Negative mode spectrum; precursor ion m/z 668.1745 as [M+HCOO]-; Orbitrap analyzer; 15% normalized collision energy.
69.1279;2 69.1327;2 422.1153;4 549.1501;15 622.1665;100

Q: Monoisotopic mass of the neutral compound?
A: 623.1762
Q: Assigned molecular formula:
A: C29H27F2N7O5S
Q: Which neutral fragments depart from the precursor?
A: CH2O2 (formic acid from the adduct) to 622.1665
Q: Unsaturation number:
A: 19
Q: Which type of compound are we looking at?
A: Benzenoids > Benzene and substituted derivatives > N-phenylureas
Q: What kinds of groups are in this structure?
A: methoxy; tertiary amine; urea; benzene ring; thiophene; pyrimidine; aryl fluoride
Q: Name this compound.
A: Relugolix
Q: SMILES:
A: n1(Cc2c(F)cccc2F)c(=O)n(-c2ccc(OC)nn2)c(=O)c2c(CN(C)C)c(-c3ccc(NC(=O)NOC)cc3)sc21
